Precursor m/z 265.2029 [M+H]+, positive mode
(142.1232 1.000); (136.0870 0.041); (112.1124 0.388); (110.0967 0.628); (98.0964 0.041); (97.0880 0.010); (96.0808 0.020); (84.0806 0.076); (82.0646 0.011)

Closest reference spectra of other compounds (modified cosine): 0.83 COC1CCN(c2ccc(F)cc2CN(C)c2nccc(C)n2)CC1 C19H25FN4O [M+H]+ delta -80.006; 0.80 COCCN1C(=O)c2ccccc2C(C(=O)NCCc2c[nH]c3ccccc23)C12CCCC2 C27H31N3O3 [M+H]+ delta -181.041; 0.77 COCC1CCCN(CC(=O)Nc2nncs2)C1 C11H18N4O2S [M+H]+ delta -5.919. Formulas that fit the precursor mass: C14H24N4O (+2.3 ppm), C12H29N2O2P (-3.9 ppm), C7H21FN10 (+8.2 ppm); 6 CHNOPSFCl formulas within 10 ppm. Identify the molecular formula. C14H24N4O. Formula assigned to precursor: C14H25N4O+. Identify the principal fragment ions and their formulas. 142.1232 C8H16NO+, 112.1124 C7H14N+, 110.0967 C7H12N+. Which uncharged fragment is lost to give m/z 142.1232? C6H9N3. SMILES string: COC1(C)CCCN(Cc2nnc3n2CCCC3)C1. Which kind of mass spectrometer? Bruker timsTOF Pro 2. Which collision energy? 40 eV. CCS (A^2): 162.1.
